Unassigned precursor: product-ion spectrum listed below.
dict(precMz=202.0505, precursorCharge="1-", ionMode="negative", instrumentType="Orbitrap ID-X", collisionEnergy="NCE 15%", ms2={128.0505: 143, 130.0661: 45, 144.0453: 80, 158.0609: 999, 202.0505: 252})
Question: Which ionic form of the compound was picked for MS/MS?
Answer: [M-H]-
Question: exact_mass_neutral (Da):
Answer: 203.0582
Question: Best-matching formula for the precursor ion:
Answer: C11H8NO3-
Question: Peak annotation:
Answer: 158.0609 C10H8NO-; 144.0453 C9H6NO-; 128.0505 C9H6N-
Question: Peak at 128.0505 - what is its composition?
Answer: C9H6N-
Question: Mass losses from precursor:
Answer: CO2 (carbon dioxide) to 158.0609
Question: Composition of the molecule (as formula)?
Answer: C11H9NO3
Question: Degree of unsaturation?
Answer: 8
Question: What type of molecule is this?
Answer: Organoheterocyclic compounds > Quinolines and derivatives > Quinoline carboxylic acids
Question: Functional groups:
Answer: carboxylic acid, methoxy, benzene ring, pyridine
Question: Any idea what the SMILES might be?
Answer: COc1ccc2nccc(C(=O)O)c2c1
Question: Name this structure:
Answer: Quininic acid
